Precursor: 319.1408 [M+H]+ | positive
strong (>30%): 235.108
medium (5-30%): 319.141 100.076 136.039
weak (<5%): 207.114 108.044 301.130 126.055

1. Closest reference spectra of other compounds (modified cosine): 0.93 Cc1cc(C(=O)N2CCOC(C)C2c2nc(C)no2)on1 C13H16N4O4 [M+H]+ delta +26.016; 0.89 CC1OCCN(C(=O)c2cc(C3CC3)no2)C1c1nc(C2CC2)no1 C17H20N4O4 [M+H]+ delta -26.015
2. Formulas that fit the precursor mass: C8H15F5N8 (-1.4 ppm), C15H18N4O4 (+2.3 ppm), C12H19F5N2O2 (-9.9 ppm); 44 CHNOPSFCl formulas within 10 ppm
3. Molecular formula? C15H18N4O4
4. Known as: (2R,3S)-4-(3-cyclopropyl-1,2-oxazole-5-carbonyl)-2-methyl-3-(3-methyl-1,2,4-oxadiazol-5-yl)morpholine
5. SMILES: Cc1noc(C2C(C)OCCN2C(=O)c2cc(C3CC3)no2)n1
6. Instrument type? Bruker timsTOF Pro 2
7. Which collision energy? 20 eV
8. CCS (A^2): 176.2
